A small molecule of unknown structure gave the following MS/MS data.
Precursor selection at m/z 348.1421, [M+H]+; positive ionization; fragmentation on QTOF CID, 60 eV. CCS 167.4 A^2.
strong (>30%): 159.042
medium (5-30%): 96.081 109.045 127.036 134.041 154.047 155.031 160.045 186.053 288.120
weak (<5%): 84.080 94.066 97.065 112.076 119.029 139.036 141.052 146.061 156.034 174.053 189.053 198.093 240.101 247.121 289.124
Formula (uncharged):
C16H20F3NO4
SMILES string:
COC(C(=O)N1CCC(O)(CO)CC1)c1ccccc1C(F)(F)F
